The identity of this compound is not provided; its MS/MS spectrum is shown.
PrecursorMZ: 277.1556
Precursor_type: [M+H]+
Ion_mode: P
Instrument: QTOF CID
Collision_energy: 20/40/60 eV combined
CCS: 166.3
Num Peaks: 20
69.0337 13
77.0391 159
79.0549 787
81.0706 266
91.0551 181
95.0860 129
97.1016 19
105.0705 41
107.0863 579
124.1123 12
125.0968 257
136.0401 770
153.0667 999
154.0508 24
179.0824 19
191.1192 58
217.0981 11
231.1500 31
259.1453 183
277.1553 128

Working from [M+H]+: M = 277.1556 - 1.0073 = 276.1483 Da.
Note: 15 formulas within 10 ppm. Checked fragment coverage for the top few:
C15H20N2O3 +3.4 ppm, 100%
C10H21ClN6O +6.5 ppm, 90%
C9H21N6O2P +7.1 ppm, 82%
C8H17FN8O2 +9.0 ppm, 78%
The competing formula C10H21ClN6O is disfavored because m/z 231.1500, explained by C15H20N2O3 as C14H19N2O+, is not a subformula ion of it.
Looks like C15H20N2O3 is the answer: fragments fit, +3.4 ppm, RDBE 7.
Can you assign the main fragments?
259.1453 C15H19N2O2+, loss of water (H2O)
153.0667 C7H9N2O2+, loss of C8H12O
136.0401 C7H6NO2+, loss of C8H15NO
125.0968 C8H13O+, loss of C7H8N2O2
107.0863 C8H11+, loss of C7H10N2O3
91.0551 C7H7+, loss of C8H14N2O3
81.0706 C6H9+, loss of C9H12N2O3
79.0549 C6H7+, loss of C9H14N2O3
77.0391 C6H5+, loss of C9H16N2O3
Substructure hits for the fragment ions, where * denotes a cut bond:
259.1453 *CCC(NC(=O)c1cc(C2CC2)on1)C1(*)CCCC1
153.0667 *NC(=O)c1cc(C2CC2)on1
136.0401 *C(=O)c1cc(C2CC2)on1
125.0968 *C1CCOC12CCCC2
It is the C15H20N2O3 compound drawn as O=C(NC1CCOC12CCCC2)c1cc(C2CC2)on1.
